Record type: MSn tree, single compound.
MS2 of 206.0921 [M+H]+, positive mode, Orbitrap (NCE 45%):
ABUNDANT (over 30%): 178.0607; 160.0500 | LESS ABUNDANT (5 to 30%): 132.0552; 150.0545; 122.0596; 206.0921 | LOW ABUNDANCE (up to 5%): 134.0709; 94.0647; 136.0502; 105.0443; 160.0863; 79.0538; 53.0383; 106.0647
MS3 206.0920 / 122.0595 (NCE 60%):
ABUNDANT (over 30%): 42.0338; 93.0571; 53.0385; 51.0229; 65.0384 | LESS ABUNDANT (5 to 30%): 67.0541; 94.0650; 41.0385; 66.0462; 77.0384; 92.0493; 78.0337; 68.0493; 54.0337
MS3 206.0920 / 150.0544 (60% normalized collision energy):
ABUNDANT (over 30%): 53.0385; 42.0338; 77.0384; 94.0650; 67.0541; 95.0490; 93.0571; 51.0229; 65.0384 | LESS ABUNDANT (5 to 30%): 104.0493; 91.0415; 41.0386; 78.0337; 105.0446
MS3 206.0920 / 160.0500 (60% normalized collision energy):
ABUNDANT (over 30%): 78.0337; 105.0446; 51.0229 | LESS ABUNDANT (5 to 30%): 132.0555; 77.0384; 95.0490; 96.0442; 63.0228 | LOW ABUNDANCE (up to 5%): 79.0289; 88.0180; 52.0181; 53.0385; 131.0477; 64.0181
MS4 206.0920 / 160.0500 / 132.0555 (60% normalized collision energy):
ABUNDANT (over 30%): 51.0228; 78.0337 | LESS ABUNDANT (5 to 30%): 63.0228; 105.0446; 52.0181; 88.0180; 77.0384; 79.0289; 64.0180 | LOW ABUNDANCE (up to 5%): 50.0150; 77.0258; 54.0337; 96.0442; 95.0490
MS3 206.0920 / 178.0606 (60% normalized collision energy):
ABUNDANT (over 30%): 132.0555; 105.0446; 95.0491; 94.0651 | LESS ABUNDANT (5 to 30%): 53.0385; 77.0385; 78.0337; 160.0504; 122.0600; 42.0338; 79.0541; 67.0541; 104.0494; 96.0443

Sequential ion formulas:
C10H12N3O2+, minus C2H4N2 gives C8H8NO2+
C10H12N3O2+, minus C2H6O gives C8H6N3O+, minus CO gives C7H6N3+
C10H12N3O2+, minus C2H4 gives C8H8N3O2+
Question: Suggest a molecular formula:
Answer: C10H11N3O2
Question: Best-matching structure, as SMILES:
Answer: CCn1ncc2cc(C(=O)O)c(C)nc21
